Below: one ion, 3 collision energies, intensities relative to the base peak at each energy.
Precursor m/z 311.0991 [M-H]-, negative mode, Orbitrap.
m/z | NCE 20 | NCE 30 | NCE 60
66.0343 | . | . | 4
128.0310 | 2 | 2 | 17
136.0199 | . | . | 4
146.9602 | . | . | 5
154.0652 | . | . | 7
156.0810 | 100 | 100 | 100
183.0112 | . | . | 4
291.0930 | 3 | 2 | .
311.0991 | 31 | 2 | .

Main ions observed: 156.0810 C11H10N-; 128.0310 C6H4F2N-. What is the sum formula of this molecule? C18H14F2N2O. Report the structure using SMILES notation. O=C(Nc1cc(F)ccc1F)C(c1ccccc1)n1cccc1.
